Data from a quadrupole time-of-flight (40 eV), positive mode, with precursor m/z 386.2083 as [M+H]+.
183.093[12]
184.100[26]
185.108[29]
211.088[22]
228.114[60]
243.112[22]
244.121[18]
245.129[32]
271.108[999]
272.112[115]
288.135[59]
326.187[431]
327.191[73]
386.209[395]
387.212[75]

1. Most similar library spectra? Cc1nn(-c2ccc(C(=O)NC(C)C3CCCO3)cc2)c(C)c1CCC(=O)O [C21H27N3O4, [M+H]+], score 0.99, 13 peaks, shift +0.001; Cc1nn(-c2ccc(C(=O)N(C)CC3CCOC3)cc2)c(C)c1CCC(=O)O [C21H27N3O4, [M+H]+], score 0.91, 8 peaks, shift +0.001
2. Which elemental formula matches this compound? C21H27N3O4
3. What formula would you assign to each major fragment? 326.187 C19H24N3O2+, 288.135 C15H18N3O3+, 271.108 C15H15N2O3+, 245.129 C14H17N2O2+, 228.114 C13H14N3O+
4. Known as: 3-[3,5-dimethyl-1-(4-{[1-(oxolan-3-yl)ethyl]carbamoyl}phenyl)-1H-pyrazol-4-yl]propanoic acid
5. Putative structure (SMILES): Cc1nn(-c2ccc(C(=O)NC(C)C3CCOC3)cc2)c(C)c1CCC(=O)O
